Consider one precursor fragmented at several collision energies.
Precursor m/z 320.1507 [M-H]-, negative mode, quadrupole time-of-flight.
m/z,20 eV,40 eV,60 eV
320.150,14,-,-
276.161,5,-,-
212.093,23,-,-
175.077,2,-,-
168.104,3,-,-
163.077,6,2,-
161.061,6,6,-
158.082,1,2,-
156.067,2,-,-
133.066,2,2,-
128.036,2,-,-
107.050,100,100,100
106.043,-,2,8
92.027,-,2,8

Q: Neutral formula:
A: C17H23NO5
Q: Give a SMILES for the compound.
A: Cc1cccc(OC(C)C(=O)N(CC(=O)O)C2CCOCC2)c1
